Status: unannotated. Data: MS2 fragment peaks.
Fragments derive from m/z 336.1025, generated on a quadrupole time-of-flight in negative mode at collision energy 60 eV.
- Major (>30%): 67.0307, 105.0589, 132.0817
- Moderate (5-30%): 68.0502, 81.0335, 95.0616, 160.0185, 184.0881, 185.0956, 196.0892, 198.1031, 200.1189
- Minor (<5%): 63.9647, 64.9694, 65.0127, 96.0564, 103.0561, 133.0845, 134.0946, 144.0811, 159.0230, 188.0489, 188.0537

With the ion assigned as [M-H]-, the free molecule has mass 336.1025 + 1.0073 = 337.1098.
10 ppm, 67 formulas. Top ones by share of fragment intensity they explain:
C15H19N3O4S +0.4 ppm, 99%
C10H20ClN7O2S +3.0 ppm, 99%
C9H20N7O3PS +3.5 ppm, 99%
C10H14F3N7O3 -3.7 ppm, 98%
Result: C15H19N3O4S (+0.4 ppm, RDBE 8). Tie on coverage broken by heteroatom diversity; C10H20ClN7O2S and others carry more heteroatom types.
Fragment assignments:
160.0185 C4H6N3O2S-, loss of C11H12O2
144.0811 C10H10N-, loss of C5H8N2O4S
132.0817 C9H10N-, loss of C6H8N2O4S
105.0589 C7H7N-, loss of C8H11N2O4S
95.0616 C5H7N2-, loss of C10H11NO4S
67.0307 C3H3N2-, loss of C12H15NO4S
Substructures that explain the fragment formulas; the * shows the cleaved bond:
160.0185 *N(C)S(=O)(=O)c1ccnn1*
132.0817 *CCc1cccc(N(*)C)c1
105.0589 *c1cccc(N(*)C)c1
95.0616 *c1ccnn1CC
Pretty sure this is CCn1nccc1S(=O)(=O)N(C)c1cccc(CCC(=O)O)c1 - formula checks out as C15H19N3O4S.
